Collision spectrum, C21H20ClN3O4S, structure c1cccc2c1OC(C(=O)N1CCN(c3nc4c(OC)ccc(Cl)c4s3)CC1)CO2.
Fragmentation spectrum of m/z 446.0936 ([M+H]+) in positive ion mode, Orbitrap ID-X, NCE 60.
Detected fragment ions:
MZ         int        label
135.0438   100        C8H7O2+
284.0621   82         C12H15ClN3OS+
241.0195   56         C10H10ClN2OS+
107.0488   30         C7H7O+
98.0598    28         C5H8NO+
55.0177    25         C3H3O+
70.0649    18         C4H8N+
215.0039   17         C8H8ClN2OS+
124.0754   15         C7H10NO+
79.0540    14         C6H7+
225.9959   13
338.0718   11         C15H17ClN3O2S+
227.0037   8          C9H8ClN2OS+
224.9886   6          C9H6ClN2OS+
43.0178    6          C2H3O+
82.0648    5          C5H8N+
